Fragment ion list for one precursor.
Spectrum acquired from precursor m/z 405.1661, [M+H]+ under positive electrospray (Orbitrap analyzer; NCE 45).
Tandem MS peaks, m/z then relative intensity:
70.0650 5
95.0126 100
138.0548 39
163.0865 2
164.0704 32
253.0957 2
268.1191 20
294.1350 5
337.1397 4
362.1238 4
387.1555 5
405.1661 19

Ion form [M+H]+; neutral M computed as 405.1661 - 1.0073 = 404.1588.
5 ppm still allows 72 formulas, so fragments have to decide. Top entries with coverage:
C16H21ClN10O 0.0 ppm, 100%
C15H21N10O2P +0.4 ppm, 100%
C20H24N2O7 +1.2 ppm, 100%
C21H20N6O3 -2.1 ppm, 100%
C21H20N6O3 and C20H24N2O7 tie on the fragments. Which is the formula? C21H20N6O3 (-2.1 ppm, RDBE 15).
Taking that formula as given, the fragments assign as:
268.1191 C14H14N5O+, loss of C7H7NO2
164.0704 C9H10NO2+, loss of C12H11N5O
138.0548 C7H8NO2+, loss of C14H13N5O
95.0126 C5H3O2+, loss of C16H18N6O
70.0650 C4H8N+, loss of C17H13N5O3
Proposed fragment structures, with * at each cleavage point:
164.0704 *CCN(CC*)C(=O)c1ccco1
95.0126 *C(=O)c1ccco1
In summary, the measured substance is c1cc(OC)ccc1-n1ncc2c(N3CCN(C(=O)c4ccco4)CC3)ncnc21, of composition C21H20N6O3.
